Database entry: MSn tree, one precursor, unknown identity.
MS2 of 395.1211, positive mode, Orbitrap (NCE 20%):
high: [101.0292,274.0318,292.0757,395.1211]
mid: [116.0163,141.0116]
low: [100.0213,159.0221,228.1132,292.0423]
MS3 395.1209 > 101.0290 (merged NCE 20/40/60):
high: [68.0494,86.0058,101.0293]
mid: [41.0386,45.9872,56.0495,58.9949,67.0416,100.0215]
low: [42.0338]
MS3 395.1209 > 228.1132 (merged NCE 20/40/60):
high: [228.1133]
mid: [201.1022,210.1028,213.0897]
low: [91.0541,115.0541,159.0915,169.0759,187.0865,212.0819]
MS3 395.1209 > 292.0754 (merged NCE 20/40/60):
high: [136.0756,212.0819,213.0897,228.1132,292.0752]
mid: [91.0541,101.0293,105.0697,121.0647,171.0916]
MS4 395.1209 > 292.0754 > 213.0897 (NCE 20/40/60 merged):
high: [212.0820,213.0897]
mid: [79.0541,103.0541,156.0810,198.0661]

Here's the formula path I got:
C17H23N4O3S2+ -(C13H16N3O3S)-> C4H7NS+
C17H23N4O3S2+ -(C4H9NO2S2)-> C13H14N3O+
C17H23N4O3S2+ -(C4H9NS)-> C13H14N3O3S+ -(CH3O2S)-> C12H11N3O+
Precursor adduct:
[M+H]+
Empirical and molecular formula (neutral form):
C17H22N4O3S2
Identify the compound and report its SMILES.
Cc1cc(C)cc(NC(=O)c2cn(C)nc2S(=O)(=O)N2CCSCC2)c1
Name:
N-(3,5-DIMETHYLPHENYL)-1-METHYL-3-(THIOMORPHOLINE-4-SULFONYL)-1H-PYRAZOLE-4-CARBOXAMIDE
